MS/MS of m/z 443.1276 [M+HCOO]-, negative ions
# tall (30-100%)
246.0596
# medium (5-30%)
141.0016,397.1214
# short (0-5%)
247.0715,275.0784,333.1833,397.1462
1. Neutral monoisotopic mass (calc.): 398.1300
2. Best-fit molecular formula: C21H22N2O4S
3. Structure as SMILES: Cc1ccc(N(CCC(=O)NCc2ccco2)S(=O)(=O)c2ccccc2)cc1
4. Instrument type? Bruker timsTOF Pro 2
5. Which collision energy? 20 eV
6. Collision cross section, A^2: 202.3
